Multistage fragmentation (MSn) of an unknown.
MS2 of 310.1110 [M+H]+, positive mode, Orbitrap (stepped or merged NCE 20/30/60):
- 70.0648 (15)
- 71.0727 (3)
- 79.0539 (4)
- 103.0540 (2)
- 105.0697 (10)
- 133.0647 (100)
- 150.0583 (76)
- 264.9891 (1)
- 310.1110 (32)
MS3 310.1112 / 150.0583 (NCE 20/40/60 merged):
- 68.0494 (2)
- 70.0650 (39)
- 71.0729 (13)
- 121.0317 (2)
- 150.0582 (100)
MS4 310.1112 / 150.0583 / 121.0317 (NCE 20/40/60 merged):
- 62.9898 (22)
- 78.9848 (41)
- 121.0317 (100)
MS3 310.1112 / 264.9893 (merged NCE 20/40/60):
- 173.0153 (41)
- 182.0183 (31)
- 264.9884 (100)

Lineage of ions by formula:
C15H20NO4S+, minus C10H8O2 gives C5H12NO2S+, minus CH3N gives C4H9O2S+
- From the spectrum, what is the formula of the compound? C15H19NO4S
- Structure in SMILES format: CS(=O)(=O)C1CCN(C(=O)Cc2ccc3c(c2)CCO3)C1
